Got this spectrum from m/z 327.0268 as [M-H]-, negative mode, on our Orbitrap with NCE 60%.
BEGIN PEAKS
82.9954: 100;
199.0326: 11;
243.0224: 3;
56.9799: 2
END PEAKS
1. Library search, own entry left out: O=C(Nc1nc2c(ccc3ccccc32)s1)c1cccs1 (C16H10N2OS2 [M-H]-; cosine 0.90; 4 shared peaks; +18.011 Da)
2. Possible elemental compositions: C16H12N2O2S2 (+0.2 ppm), C15H14ClFO3S (+1.4 ppm), C13H16ClF3S2 (+2.0 ppm), C11H13ClN6S2 (+2.8 ppm), C15H8N2O7 (+2.8 ppm); 57 CHNOPSFCl formulas within 5 ppm
3. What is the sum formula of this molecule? C16H12N2O2S2
4. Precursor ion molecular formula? C16H11N2O2S2-
5. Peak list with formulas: 243.0224 C12H7N2O2S-, 199.0326 C11H7N2S-, 82.9954 C4H3S-
6. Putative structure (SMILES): O=C(Nc1ccccc1NC(=O)c1cccs1)c1cccs1
